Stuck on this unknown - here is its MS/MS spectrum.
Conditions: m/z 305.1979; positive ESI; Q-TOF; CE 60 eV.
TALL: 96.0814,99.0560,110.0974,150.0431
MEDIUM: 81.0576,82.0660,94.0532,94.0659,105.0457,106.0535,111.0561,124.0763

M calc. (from [M+H]+): 305.1979 - 1.0073 = 304.1906 Da
Only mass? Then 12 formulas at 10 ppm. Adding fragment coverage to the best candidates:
C9H24N10S 0.0 ppm, 75%
C13H25FN4O3 -1.5 ppm, 67%
C16H24N4O2 +2.3 ppm, 100%
C11H25ClN8 +5.1 ppm, 71%
C9H21FN10O +7.4 ppm, 70%
m/z 99.0560 unexplained by C9H24N10S; explained by C16H24N4O2 as C4H7N2O+.
Best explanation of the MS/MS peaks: C16H24N4O2 (+2.3 ppm, RDBE 7).
Which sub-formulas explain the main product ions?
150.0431 C7H6N2O2+, loss of C9H19N2
124.0763 C7H10NO+, loss of C9H15N3O
110.0974 C7H12N+, loss of C9H13N3O2
105.0457 C6H5N2+, loss of C10H20N2O2
99.0560 C4H7N2O+, loss of C12H18N2O
96.0814 C6H10N+, loss of C10H15N3O2
94.0659 C6H8N+, loss of C10H17N3O2
Identified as COc1ncc(C)cc1NC(=O)N1CCCC2CN(C)CC21 (molecular formula C16H24N4O2).
